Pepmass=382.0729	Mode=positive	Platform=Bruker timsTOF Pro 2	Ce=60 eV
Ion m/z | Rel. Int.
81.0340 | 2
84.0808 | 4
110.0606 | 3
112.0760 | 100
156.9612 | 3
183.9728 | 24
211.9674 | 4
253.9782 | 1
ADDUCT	[M+H]+
FORMULA	C17H17Cl2N3O3
FRAGMENTS	211.9674 C9H4Cl2NO+; 183.9728 C8H4Cl2N+; 112.0760 C6H10NO+
RDBE	10
GROUPS	amide, lactam, benzene ring, aryl chloride
SMILES	Cc1oc(-c2ccc(Cl)c(Cl)c2)nc1C(=O)NC1CCN(C)C(=O)C1
